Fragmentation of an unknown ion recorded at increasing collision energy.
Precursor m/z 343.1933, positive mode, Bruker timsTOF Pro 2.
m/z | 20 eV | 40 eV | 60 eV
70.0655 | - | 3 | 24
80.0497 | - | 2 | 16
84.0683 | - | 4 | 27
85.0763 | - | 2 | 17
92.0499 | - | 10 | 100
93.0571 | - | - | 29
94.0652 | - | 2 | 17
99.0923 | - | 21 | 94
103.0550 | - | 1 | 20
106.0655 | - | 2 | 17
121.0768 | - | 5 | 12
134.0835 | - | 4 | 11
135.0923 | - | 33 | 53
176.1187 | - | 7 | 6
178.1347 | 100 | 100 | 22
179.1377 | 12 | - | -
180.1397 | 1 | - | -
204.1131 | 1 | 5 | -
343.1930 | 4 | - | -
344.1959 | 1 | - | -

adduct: [M+H]+
fragments: 134.0835 C8H10N2+; 106.0655 C7H8N+; 99.0923 C5H11N2+; 94.0652 C6H8N+; 92.0499 C6H6N+; 85.0763 C4H9N2+; 84.0683 C4H8N2+; 80.0497 C5H6N+
formula: C19H23FN4O
smiles: O=C(NCCc1cccc(F)c1)N1CCN(Cc2ccccn2)CC1
